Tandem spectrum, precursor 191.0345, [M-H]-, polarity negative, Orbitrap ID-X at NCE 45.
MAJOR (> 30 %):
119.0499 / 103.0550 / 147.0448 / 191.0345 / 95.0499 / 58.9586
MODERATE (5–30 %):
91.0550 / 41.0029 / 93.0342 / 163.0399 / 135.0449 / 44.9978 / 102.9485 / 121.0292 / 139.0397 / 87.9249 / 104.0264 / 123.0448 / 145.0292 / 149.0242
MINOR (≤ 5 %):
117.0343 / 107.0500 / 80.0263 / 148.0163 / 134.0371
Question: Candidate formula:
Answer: C10H8O4
Question: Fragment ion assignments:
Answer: 163.0399 C9H7O3-; 147.0448 C9H7O2-; 145.0292 C9H5O2-; 135.0449 C8H7O2-; 119.0499 C8H7O-
Question: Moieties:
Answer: phenol; benzene ring
Question: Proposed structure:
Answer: Cc1cc(=O)oc2cc(O)c(O)cc12
Question: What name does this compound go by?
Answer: 4-Methylesculetin
